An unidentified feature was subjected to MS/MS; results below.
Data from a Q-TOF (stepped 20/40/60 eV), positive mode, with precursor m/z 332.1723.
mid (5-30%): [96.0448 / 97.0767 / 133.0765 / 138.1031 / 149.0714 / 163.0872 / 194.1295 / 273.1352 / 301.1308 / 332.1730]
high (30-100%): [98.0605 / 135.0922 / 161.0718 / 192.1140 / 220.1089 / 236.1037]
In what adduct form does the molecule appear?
[M+H]+
Give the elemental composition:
C16H21N5O3
Top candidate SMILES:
Cc1cc(CNC(=O)C2CC(=O)N(C)C2c2cnn(C)c2C)on1
